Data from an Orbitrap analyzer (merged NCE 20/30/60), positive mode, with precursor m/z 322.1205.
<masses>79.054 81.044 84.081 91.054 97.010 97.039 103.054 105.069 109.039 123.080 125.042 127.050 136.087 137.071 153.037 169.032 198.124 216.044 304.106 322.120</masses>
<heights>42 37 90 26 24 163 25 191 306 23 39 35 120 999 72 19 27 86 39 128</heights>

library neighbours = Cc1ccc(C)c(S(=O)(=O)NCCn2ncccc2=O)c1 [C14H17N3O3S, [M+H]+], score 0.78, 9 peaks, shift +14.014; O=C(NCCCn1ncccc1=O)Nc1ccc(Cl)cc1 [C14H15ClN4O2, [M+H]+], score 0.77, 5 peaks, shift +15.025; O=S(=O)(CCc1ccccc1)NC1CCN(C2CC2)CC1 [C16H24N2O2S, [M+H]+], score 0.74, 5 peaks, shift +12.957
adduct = [M+H]+
candidate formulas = C15H16FN3O4 (+2.3 ppm), C18H15F4N (-2.6 ppm), C12H21Cl2N5O (+2.8 ppm), C13H18F3N3OS (+3.0 ppm), C15H19N3O3S (-4.6 ppm); 27 CHNOPSFCl formulas within 5 ppm
formula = C15H19N3O3S
fragments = 153.037 C8H9OS+, 137.071 C7H9N2O+, 136.087 C7H10N3+, 125.042 C7H9S+, 109.039 C5H5N2O+, 105.069 C8H9+, 97.039 C4H5N2O+, 81.044 C4H5N2+
smiles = Cc1ccc(S(=O)(=O)NCCCn2ncccc2=O)c(C)c1
